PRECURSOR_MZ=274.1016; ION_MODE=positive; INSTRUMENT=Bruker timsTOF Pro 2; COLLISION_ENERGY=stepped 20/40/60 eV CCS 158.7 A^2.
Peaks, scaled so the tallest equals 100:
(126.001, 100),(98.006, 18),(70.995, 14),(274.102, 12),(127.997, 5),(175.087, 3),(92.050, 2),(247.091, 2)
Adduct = [M+H]+
Neutral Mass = 273.0936
Precursor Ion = C14H16N3OS+
Fragments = 175.087 C10H11N2O+, 126.001 C5H4NOS+, 98.006 C4H4NS+
Formula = C14H15N3OS
Smiles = Cc1ncsc1C(=O)N(Cc1ccccn1)C1CC1
